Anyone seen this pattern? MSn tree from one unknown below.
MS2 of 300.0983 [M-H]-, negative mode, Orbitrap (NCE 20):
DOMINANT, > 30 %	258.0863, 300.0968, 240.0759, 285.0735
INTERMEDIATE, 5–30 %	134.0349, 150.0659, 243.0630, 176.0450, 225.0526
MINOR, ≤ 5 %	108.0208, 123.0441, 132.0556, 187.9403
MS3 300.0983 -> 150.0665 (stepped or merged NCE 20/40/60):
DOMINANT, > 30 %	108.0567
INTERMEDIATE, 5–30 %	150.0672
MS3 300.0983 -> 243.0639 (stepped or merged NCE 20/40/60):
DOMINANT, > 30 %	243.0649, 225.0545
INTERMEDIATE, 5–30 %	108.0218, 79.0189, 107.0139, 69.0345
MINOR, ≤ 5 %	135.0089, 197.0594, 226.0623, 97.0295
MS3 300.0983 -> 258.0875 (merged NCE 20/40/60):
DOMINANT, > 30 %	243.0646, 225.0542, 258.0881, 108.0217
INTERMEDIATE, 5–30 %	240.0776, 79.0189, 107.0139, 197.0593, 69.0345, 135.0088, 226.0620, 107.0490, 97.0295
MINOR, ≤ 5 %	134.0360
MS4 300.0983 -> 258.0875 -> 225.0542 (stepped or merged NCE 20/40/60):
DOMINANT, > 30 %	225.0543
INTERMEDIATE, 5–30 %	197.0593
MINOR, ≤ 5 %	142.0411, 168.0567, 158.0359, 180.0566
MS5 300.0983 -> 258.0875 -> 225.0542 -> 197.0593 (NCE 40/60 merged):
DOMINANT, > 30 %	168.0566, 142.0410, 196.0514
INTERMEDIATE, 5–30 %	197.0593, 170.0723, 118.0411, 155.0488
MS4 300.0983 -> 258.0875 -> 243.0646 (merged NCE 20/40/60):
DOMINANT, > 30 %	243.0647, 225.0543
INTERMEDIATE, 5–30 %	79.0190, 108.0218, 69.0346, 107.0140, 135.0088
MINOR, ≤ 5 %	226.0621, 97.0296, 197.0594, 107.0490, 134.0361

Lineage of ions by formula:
C15H14N3O4- -(C3H5O)-> C12H9N3O3-
C15H14N3O4- -(C2H2O)-> C13H12N3O3- -(CH5O)-> C12H7N3O2- -(CO)-> C11H7N3O-
C15H14N3O4- -(C2H2O)-> C13H12N3O3- -(CH3)-> C12H9N3O3-
FORMULA	C15H15N3O4
SMILES	COc1ccc(Oc2ncccc2NC(C)=O)c(C(N)=O)c1
